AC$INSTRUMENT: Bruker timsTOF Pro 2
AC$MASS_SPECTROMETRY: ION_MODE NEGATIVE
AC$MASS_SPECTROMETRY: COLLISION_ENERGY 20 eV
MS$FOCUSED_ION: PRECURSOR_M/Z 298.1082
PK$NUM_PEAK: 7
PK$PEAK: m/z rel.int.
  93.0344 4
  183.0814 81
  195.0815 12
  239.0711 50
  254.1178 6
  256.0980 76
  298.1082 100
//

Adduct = [M-H]-
Neutral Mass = 299.1158
Precursor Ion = C17H16NO4-
Fragments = 256.0980 C15H14NO3-; 254.1178 C16H16NO2-; 239.0711 C15H11O3-; 195.0815 C14H11O-; 183.0814 C13H11O-; 93.0344 C6H5O-
Neutral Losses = C2H2O (ketene) to 256.0980, CO2 (carbon dioxide) to 254.1178
Formula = C17H17NO4
Rdbe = 10
Groups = carboxylic acid; amide; benzene ring
Smiles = CC(=O)NC(Cc1cccc(Oc2ccccc2)c1)C(=O)O
Name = (2S)-2-acetamido-3-(3-phenoxyphenyl)propanoic acid
